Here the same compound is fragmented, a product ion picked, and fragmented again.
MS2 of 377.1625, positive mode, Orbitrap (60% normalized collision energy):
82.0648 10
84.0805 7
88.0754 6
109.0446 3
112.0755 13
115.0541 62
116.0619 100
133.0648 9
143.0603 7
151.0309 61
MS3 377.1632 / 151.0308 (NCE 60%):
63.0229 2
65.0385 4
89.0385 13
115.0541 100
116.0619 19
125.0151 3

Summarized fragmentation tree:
C20H26ClN2O3+, minus C11H18N2O3 gives C9H8Cl+
Question: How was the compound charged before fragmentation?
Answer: [M+H-H2O]+
Question: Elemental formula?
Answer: C20H27ClN2O4
Question: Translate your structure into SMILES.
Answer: CCC(O)(C(=O)N1CCC(C(=O)N2CCOCC2)CC1)c1cccc(Cl)c1
